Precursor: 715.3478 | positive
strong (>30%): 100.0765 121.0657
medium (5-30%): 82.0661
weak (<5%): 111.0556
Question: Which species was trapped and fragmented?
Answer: [2M+H]+
Question: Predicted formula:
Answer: C19H23N3O4
Question: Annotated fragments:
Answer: 121.0657 C8H9O+, 111.0556 C5H7N2O+, 100.0765 C5H10NO+, 82.0661 C5H8N+
Question: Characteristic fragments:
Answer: 100.0765 = methylene-morpholinium
Question: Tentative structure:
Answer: COc1ccccc1CC(=O)N1CCOC(C)C1c1nc(C2CC2)no1
Question: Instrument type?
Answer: Bruker timsTOF Pro 2
Question: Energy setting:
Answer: 60 eV
Question: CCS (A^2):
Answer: 263.6
